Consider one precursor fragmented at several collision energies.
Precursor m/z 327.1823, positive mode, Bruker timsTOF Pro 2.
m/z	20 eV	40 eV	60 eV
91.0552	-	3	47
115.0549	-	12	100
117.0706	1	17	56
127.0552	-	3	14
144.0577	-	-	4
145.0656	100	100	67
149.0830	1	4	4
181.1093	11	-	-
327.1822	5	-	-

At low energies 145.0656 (C10H9O+) dominates the spectrum; 115.0549 (C9H7+) does so at high energies.
Adduct: [M+H]+
Fragments: 181.1093 C8H13N4O+, 145.0656 C10H9O+, 127.0552 C10H7+, 117.0706 C9H9+, 115.0549 C9H7+, 91.0552 C7H7+
Formula: C18H22N4O2
Name: 5-[(2S,4R)-1-[(2H-chromen-3-yl)methyl]-4-methoxypyrrolidin-2-yl]-3-methyl-1H-1,2,4-triazole
Smiles: COC1CC(c2nc(C)n[nH]2)N(CC2=Cc3ccccc3OC2)C1
